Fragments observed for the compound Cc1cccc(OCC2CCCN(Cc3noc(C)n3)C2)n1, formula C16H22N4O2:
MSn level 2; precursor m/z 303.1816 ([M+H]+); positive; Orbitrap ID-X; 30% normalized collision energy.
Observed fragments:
110.096	0.09
140.082	0.19
194.129	1.00
219.149	0.03
